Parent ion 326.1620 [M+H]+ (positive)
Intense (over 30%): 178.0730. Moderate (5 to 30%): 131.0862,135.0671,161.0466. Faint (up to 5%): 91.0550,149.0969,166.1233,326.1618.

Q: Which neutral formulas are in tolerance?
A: C11H25Cl2N7 (-0.4 ppm), C17H19N5O2 (+2.6 ppm), C13H25ClFN3O3 (-6.5 ppm), C12H19F4N5O (+6.6 ppm), C14H20F5N3 (-9.3 ppm); 31 CHNOPSFCl formulas within 10 ppm
Q: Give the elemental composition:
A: C17H19N5O2
Q: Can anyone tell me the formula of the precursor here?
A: C17H20N5O2+
Q: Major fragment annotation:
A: 178.0730 C7H8N5O+, 161.0466 C7H5N4O+, 135.0671 C6H7N4+, 131.0862 C10H11+
Q: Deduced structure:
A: C(CO)CC(NC(=O)Nc1nc2ccccn2n1)c1ccccc1
Q: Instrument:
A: Bruker timsTOF Pro 2
Q: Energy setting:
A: 20 eV
Q: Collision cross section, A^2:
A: 178.7
